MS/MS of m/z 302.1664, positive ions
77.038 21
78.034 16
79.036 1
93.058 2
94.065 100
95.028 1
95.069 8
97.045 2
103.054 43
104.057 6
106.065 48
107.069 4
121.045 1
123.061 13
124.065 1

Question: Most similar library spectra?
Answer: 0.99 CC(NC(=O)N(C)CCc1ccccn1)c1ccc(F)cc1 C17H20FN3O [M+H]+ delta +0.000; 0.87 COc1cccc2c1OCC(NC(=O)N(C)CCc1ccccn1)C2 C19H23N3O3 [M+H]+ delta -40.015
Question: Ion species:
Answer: [M+H-2H2O]+
Question: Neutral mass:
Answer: 337.1790
Question: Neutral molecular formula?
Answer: C20H23N3O2
Question: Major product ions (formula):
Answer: 106.065 C7H8N+; 103.054 C8H7+; 94.065 C6H8N+; 78.034 C5H4N+; 77.038 C6H5+
Question: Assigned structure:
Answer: O1CCC(c2n[nH]cc2C(=O)N2Cc3ccccc3C3(CCC3)C2)C1
Question: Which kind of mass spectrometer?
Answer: Bruker timsTOF Pro 2
Question: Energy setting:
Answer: 60 eV
Question: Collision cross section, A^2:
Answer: 168.2
